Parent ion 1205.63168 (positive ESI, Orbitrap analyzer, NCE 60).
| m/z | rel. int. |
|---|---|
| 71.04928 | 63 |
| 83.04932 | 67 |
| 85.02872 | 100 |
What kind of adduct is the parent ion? [M+H]+. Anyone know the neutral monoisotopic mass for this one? 1204.6241. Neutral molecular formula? C59H96O25. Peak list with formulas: 85.02872 C4H5O2+, 83.04932 C5H7O+, 71.04928 C4H7O+. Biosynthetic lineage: Terpenoids; Triterpenoids; Lupane triterpenoids. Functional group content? ester, alcohol, glycoside, steroid-type tetracycle. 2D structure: C=C(C)C1CCC2(C(=O)OC3OC(COC4OC(CO)C(OC5OC(C)C(O)C(O)C5O)C(O)C4O)C(O)C(O)C3O)CCC3(C)C(CCC4C5(C)CCC(OC6OCC(O)C(O)C6OC6OC(C)C(O)C(O)C6O)C(C)(C)C5CCC43C)C12. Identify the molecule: Cussosaponin C. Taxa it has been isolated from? Pulsatilla chinensis, Neocussonia longipedicellata and others.
